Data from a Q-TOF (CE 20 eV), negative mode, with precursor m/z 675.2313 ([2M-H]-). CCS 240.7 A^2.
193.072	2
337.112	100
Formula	C15H16F2N4O3
Fragments	337.112 C15H15F2N4O3-
